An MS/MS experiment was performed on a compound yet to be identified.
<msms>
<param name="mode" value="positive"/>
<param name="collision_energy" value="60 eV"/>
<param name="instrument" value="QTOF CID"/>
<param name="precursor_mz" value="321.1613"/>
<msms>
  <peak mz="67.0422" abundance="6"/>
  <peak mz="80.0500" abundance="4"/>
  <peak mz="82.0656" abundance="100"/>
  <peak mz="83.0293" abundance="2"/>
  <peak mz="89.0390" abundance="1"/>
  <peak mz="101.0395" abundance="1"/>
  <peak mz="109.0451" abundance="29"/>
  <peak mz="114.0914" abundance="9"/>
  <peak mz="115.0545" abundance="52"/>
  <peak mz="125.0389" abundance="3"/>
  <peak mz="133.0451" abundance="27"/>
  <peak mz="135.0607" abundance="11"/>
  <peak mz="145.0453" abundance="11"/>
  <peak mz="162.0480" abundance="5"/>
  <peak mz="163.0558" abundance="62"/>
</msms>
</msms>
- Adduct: [M+H]+
- Monoisotopic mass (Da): 320.1536
- Mass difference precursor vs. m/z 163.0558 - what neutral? C7H14N2O2
- Composition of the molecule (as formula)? C17H21FN2O3
- Annotated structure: COC1CC(C(=O)NCc2oc3ccc(F)cc3c2C)N(C)C1
- Identify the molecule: (2S,4S)-N-[(5-fluoro-3-methyl-1-benzofuran-2-yl)methyl]-4-methoxy-1-methylpyrrolidine-2-carboxamide
